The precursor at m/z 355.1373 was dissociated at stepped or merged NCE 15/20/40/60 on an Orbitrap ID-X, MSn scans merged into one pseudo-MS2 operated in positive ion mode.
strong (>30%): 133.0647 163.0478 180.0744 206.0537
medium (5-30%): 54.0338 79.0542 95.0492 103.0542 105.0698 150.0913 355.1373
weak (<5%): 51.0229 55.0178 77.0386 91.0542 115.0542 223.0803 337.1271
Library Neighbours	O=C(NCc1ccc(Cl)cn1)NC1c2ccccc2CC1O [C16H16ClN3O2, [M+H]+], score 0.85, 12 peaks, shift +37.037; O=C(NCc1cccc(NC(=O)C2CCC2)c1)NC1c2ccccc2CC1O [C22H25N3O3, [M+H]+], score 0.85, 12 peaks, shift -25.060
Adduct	[M+H]+
Neutral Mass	354.1304
Candidate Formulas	C16H17F3N4O2 (-1.0 ppm), C11H23N4O7P (-1.2 ppm), C17H21F2N2O2P (-2.4 ppm), C18H21ClF2N2O (-2.9 ppm), C20H25Cl2F (-4.8 ppm); 43 CHNOPSFCl formulas within 5 ppm
Formula	C16H17F3N4O2
Fragments	206.0537 C7H7F3N3O+, 180.0744 C6H9F3N3+, 163.0478 C6H6F3N2+, 150.0913 C9H12NO+, 133.0647 C9H9O+, 105.0698 C8H9+, 79.0542 C6H7+, 54.0338 C3H4N+
Smiles	C(F)(F)(F)Cn1ccnc1CNC(=O)NC1c2ccccc2CC1O
